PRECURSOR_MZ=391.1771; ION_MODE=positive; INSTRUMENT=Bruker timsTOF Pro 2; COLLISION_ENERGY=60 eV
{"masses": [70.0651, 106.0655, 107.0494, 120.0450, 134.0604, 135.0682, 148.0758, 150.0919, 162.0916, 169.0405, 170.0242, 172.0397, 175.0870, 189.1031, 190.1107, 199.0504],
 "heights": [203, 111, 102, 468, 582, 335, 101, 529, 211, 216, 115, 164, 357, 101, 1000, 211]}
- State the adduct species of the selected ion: [M+H]+
- Formulas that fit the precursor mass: C22H22N4O3 (+1.6 ppm), C14H26F4N4O2S (-3.7 ppm), C13H28ClFN4O6 (+4.3 ppm); 109 CHNOPSFCl formulas within 10 ppm
- Neutral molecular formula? C22H22N4O3
- Unsaturation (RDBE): 14
- Identify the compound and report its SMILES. c12ccccc1c1nc(CN3CCN(c4ccccc4OC)CC3)[nH]c(=O)c1o2
